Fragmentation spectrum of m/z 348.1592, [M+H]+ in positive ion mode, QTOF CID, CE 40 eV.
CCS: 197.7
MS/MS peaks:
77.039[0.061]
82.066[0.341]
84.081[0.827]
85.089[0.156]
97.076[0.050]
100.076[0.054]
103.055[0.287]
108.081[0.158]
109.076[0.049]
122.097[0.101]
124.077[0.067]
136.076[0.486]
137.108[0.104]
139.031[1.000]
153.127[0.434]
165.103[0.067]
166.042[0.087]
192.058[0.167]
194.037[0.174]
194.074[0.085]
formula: C17H22ClN5O
groups: amide; secondary amine; benzene ring; piperidine; aryl chloride
smiles: Cc1c(C(=O)NC(C)c2cccc(Cl)c2)nnn1C1CCNCC1
